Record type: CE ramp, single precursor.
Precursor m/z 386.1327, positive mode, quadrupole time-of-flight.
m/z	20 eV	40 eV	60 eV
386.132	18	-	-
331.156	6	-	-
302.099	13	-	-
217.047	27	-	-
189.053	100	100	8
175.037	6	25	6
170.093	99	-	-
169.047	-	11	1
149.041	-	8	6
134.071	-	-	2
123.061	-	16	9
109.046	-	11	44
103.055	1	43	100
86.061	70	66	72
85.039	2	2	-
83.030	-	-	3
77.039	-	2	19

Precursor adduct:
[M+H]+
What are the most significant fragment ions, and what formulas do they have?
302.099 C14H15F3NO3+, 217.047 C10H8F3O2+, 189.053 C9H8F3O+, 175.037 C8H6F3O+, 86.061 C4H8NO+, 77.039 C6H5+
Formula:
C17H18F3N3O4
Propose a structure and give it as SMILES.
FC(F)(F)Oc1ccccc1CCC(=O)N1CCOCC1c1nc(C)no1
